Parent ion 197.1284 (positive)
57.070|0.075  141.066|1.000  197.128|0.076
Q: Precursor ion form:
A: [M+H]+
Q: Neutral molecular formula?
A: C10H16N2O2
Q: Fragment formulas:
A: 141.066 C6H9N2O2+, 57.070 C4H9+
Q: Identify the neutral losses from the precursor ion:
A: C4H8 (butene) to 141.066
Q: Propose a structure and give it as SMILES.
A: c1(C)c(C(=O)O)c(C)nn1C(C)(C)C
Q: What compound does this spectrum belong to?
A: 1-tert-butyl-3,5-dimethyl-1H-pyrazole-4-carboxylic acid
Q: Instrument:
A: Orbitrap ID-X
Q: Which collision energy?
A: NCE 15
